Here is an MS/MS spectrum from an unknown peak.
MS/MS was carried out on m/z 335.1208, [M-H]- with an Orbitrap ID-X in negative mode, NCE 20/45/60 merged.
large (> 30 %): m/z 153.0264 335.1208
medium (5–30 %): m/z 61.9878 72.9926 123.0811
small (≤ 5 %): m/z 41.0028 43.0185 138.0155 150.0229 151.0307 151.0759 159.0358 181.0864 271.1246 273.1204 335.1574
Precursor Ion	C17H17F2N2O3-
Fragments	153.0264 C7H3F2N2-; 123.0811 C8H11O-; 72.9926 C2HO3-
Formula	C17H18F2N2O3
Smiles	N#Cc1cc(F)c(N2CCC(C3CCC(C(=O)O)O3)CC2)c(F)c1
